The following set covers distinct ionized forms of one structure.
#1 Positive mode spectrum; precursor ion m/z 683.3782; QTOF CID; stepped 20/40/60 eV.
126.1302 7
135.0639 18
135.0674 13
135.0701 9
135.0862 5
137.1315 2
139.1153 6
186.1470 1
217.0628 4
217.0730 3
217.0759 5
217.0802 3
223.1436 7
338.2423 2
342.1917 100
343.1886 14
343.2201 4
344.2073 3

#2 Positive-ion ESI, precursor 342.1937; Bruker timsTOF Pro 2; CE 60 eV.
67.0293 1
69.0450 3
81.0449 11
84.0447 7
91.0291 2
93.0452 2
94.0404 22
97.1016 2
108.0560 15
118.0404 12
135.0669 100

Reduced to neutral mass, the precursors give 341.1855 from 683.3782 as [2M+H]+; 341.1864 from 342.1937 as [M+H]+.
Formula	C18H23N5O2
Fragments	from the [2M+H]+ precursor, 135.0701 C8H9NO+, 135.0674 C6H7N4+, 126.1302 C8H16N+
Smiles	O=C(Nc1ccnc2ccnn12)C1CC(=O)N(C2CCCCCC2)C1
